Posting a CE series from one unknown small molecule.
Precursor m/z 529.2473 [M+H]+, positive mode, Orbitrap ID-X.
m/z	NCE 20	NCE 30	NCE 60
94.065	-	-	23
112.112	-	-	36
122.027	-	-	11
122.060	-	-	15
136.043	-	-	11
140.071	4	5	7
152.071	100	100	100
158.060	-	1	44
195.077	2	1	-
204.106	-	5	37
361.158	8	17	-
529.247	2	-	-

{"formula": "C27H36N4O5S", "class": "Organoheterocyclic compounds > Indoles and derivatives > Indolecarboxylic acids and derivatives", "smiles": "O=c1[nH]c(C)cc(OC)c1CNC(=O)c1c(C)n(C(C)C2CCN(S(=O)(=O)CC)CC2)c2ccccc12"}
